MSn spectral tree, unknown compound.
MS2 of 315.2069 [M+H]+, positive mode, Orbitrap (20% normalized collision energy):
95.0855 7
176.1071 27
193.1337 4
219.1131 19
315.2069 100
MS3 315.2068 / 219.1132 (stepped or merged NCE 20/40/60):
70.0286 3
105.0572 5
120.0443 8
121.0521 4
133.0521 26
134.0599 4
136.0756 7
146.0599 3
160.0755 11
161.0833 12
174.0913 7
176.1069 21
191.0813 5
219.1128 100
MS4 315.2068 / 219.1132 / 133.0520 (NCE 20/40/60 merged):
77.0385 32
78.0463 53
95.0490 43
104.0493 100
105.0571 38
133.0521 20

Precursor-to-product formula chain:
C19H27N2O2+, minus C7H12 gives C12H15N2O2+, minus C4H8NO gives C8H7NO+
What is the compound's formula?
C19H26N2O2
What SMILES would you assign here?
c1cccc(N2CCC(NC(=O)C(C3CC3)C3CC3)C2)c1OC
